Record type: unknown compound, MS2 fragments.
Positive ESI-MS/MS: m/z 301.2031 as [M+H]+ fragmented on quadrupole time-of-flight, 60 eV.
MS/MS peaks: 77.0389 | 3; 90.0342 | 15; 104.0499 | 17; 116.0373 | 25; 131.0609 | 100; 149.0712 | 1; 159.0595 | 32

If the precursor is [M+H]+, then M = 301.2031 - 1.0073 = 300.1958 Da.
The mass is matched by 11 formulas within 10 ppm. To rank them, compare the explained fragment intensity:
C17H24N4O +2.7 ppm, 84%
C10H21FN10 +7.8 ppm, 32%
C15H29N2O2P -2.8 ppm, 18%
C14H28N4OS -8.5 ppm, 18%
Top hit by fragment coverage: C17H24N4O [+2.7 ppm, RDBE 8]
Working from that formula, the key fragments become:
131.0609 C8H7N2+, loss of C9H18N2O
116.0373 C7H4N2+, loss of C10H21N2O
77.0389 C6H5+, loss of C11H20N4O; phenyl
Substructures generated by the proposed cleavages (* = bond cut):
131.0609 *c1ccc2c(c1)ncn2C
116.0373 *c1ccc2c(c1)ncn2*
Everything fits CCC(C)N1CCN(C(=O)c2ccc3c(c2)ncn3C)CC1, a C17H24N4O molecule.
Note: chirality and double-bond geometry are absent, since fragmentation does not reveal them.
